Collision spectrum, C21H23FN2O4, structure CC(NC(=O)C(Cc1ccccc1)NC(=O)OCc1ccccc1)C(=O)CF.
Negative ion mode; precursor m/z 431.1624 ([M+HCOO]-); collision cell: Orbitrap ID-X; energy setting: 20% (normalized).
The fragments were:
|Peak m/z|I(rel)|ion|
|:---|:---|:---|
|277.098|100|C17H13N2O2-|
|257.092|13|C14H13N2O3-|
